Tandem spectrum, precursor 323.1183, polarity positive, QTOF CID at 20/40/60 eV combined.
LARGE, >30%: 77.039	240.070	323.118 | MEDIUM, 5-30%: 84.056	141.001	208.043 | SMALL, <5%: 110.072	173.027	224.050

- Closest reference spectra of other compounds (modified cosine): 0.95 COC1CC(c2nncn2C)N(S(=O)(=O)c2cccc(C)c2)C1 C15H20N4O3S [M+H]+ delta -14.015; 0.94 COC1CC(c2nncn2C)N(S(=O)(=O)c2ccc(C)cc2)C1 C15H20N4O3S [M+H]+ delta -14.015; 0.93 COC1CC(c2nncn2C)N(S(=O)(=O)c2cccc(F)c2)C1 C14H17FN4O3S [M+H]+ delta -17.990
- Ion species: [M+H]+
- Give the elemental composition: C14H18N4O3S
- Putative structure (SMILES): COC1CC(c2nncn2C)N(S(=O)(=O)c2ccccc2)C1
